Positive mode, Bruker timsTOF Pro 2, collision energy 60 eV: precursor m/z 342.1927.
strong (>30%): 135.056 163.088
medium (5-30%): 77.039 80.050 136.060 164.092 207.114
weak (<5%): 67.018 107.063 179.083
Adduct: [M+H]+
Formula: C18H23N5O2
Fragments: 207.114 C11H15N2O2+; 163.088 C9H11N2O+; 135.056 C7H7N2O+
Smiles: CCn1nc(C(=O)N2CCc3ncncc3C2)c2c1C(C)OC(C)C2
